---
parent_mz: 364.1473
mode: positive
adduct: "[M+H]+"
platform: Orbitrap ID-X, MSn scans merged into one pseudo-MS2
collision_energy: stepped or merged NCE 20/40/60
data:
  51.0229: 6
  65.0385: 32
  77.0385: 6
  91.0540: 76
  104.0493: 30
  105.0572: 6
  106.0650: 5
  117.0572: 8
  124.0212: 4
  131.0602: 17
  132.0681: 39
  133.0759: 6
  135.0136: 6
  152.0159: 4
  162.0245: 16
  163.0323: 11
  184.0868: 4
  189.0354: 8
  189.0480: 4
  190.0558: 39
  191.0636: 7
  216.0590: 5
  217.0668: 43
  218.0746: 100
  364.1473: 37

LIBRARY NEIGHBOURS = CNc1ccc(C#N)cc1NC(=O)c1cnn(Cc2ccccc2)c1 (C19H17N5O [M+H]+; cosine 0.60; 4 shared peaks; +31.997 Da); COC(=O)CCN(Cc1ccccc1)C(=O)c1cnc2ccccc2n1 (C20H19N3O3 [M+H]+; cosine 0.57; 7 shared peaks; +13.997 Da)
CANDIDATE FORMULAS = C20H23ClFNO2 (-0.3 ppm), C13H22F5N3OS (-1.0 ppm), C21H21N3OS (-1.4 ppm); 39 CHNOPSFCl formulas within 5 ppm
FORMULA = C21H21N3OS
DIAGNOSTIC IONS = 91.0540 = benzyl/tropylium, 77.0385 = phenyl
SMILES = CCC(C(=O)Nc1cccc(-c2cn3c(n2)SCC3)c1)c1ccccc1
